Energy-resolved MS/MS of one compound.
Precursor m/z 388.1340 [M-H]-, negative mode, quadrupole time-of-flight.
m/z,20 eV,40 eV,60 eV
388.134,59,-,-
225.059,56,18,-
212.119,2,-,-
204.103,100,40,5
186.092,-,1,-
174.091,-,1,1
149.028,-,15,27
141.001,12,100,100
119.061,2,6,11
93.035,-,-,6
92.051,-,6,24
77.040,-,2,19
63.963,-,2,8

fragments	225.059 C11H13O3S-; 149.028 C5H9O3S-; 141.001 C6H5O2S-; 119.061 C7H7N2-; 92.051 C6H6N-; 77.040 C6H5-
formula	C19H23N3O4S
smiles	O=C(NC1CCCc2cn[nH]c21)C1(S(=O)(=O)c2ccccc2)CCOCC1
name	4-(benzenesulfonyl)-N-(4,5,6,7-tetrahydro-1H-indazol-7-yl)oxane-4-carboxamide
